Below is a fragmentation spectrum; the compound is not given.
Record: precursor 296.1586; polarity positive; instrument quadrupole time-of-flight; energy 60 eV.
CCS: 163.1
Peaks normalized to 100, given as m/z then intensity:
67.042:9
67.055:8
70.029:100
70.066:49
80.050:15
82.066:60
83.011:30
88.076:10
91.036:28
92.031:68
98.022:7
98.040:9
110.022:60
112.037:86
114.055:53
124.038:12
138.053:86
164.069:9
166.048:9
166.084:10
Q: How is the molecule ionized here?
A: [M+H]+
Q: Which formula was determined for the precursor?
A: C12H21F3N3O2+
Q: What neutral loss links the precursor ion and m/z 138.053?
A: C7H14N2O2
Q: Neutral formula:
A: C12H20F3N3O2
Q: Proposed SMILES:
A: O=C(N1CCOCC1)N1CCCC(NCC(F)(F)F)C1
Q: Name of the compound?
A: 1-(morpholine-4-carbonyl)-N-(2,2,2-trifluoroethyl)piperidin-3-amine
